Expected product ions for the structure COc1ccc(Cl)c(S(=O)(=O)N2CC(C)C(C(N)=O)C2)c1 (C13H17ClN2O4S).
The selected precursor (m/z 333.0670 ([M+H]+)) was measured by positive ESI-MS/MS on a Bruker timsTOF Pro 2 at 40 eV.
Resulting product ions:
TALL (above 30% of base peak): 141.011
MEDIUM (5-30%): 77.040; 111.000; 113.016; 125.987
SHORT (below 5%): 82.066; 169.017; 204.973
